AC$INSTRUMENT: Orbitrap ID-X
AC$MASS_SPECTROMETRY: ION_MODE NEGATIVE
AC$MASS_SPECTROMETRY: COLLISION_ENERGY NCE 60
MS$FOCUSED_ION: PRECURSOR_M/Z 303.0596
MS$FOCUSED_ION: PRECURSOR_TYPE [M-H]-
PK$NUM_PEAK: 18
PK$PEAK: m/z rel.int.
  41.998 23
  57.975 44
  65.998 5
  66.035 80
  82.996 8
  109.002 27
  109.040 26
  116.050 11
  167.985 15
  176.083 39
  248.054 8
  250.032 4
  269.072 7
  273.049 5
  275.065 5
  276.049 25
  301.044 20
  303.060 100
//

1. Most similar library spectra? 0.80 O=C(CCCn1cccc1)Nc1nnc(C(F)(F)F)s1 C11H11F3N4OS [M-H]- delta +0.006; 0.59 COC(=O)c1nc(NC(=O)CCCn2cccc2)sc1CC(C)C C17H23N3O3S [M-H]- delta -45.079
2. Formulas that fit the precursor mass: C18H12N2OS (-0.5 ppm), C16H14FO3P (+1.4 ppm), C12H17ClF4S (-2.3 ppm), C15H13FN2O2S (-4.3 ppm); 31 CHNOPSFCl formulas within 5 ppm
3. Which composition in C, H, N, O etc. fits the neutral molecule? C18H12N2OS
4. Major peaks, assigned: 276.049 C17H10NOS-; 248.054 C16H10NS-; 41.998 CNO-
5. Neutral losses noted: CHN (hydrogen cyanide) to 276.049
6. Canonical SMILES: N#Cc1c(-c2cccs2)c2c([nH]c1=O)-c1ccccc1CC2
7. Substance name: 2-oxo-4-(2-thienyl)-1,2,5,6-tetrahydrobenzo[h]quinoline-3-carbonitrile
